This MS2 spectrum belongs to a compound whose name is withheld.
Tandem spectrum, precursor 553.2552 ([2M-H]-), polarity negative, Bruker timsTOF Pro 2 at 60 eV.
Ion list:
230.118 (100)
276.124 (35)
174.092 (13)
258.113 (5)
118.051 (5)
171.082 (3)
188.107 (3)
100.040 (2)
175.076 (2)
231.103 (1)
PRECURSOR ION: C30H37N2O8-
FORMULA: C15H19NO4
GROUPS: carboxylic acid, amide, alcohol, benzene ring
SMILES: CC(O)(CNC(=O)C1CCc2ccccc2C1)C(=O)O
